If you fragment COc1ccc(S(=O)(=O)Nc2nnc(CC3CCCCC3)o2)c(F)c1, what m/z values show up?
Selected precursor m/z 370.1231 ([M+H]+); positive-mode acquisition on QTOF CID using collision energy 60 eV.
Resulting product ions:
tall at m/z 95.030; 110.017; 141.035.
medium at m/z 75.023; 77.039; 82.022; 113.041; 125.041.
